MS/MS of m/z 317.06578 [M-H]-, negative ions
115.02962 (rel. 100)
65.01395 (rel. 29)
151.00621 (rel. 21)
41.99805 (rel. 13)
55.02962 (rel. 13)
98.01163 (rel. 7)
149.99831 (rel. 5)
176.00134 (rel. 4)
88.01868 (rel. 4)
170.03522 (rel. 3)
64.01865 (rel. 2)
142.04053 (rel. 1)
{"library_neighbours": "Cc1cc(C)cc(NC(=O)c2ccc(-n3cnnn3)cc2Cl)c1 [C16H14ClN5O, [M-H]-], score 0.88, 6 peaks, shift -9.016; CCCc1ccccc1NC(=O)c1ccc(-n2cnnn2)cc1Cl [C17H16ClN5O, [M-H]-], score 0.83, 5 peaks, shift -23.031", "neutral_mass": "318.0744", "formula": "C12H11ClN8O", "diagnostic_ions": "41.99805 = cyanate", "smiles": "n1nncn1-c1ccc(C(=O)NCc2nncn2C)c(Cl)c1", "instrument": "Orbitrap ID-X", "collision_energy": "NCE 60%"}
